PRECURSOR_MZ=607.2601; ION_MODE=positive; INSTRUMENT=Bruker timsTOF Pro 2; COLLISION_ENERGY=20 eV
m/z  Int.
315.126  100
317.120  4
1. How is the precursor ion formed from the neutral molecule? [2M+Na]+
2. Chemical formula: C14H20N4OS
